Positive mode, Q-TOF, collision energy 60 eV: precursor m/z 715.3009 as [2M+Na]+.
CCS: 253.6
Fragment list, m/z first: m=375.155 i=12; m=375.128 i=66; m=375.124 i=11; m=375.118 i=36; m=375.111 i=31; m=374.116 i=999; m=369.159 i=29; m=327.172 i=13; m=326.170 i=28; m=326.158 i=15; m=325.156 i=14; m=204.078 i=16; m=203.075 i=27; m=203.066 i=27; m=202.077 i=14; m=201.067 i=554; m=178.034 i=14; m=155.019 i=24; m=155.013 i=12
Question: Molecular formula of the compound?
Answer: C15H26N2O5S
Question: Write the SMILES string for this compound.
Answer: C1CC(NC(=O)C2(C(=O)O)CCCCCC2)CCN1S(C)(=O)=O
